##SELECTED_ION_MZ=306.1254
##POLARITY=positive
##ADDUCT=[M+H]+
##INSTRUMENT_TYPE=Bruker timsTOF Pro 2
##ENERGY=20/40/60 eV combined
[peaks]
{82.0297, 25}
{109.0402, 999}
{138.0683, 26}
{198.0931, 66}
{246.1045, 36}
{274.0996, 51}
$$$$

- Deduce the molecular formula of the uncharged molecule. C15H16FN3O3
- Which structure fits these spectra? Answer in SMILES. COC(=O)C(CNC(=O)c1cn[nH]c1C)c1ccc(F)cc1
- Name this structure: methyl 2-(4-fluorophenyl)-3-[(5-methyl-1H-pyrazol-4-yl)formamido]propanoate
